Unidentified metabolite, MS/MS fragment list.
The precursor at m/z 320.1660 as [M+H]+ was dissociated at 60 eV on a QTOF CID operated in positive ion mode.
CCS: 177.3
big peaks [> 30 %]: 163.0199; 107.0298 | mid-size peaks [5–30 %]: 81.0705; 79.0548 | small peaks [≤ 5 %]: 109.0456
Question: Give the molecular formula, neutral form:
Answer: C18H22FNO3
Question: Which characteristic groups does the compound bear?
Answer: amide; alcohol; benzene ring; furan; aryl fluoride
Question: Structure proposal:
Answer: O=C(NCC1(CCO)CCCCC1)c1cc2cc(F)ccc2o1
